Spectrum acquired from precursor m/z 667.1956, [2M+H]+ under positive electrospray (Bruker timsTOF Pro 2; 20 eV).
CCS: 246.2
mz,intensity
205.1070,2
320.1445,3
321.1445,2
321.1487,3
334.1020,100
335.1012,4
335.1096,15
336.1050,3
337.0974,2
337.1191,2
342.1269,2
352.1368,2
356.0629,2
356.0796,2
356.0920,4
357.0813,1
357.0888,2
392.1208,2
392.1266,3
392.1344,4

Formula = C16H16FN3O2S
Precursor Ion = C32H33F2N6O4S2+
Fragments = 334.1020 C16H17FN3O2S+
